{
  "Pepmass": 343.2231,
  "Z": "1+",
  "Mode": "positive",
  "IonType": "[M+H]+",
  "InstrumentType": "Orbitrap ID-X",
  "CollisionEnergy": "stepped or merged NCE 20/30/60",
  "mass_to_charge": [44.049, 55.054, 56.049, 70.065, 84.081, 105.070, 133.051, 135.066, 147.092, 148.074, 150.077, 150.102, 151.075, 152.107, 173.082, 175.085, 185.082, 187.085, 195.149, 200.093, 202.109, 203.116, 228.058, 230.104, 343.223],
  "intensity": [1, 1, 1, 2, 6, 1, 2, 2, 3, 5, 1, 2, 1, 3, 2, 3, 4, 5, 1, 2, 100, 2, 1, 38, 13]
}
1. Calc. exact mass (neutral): 342.2168
2. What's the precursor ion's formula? C18H27N6O+
3. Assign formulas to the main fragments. 230.104 C11H12N5O+; 202.109 C10H12N5+; 187.085 C9H9N5+; 185.082 C10H9N4+; 175.085 C8H9N5+; 84.081 C5H10N+
4. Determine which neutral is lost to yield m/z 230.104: C7H15N
5. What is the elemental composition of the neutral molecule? C18H26N6O
6. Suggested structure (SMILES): Cn1cnc2c(N3CCCC3C(=O)NCC3CCCCC3)ncnc21
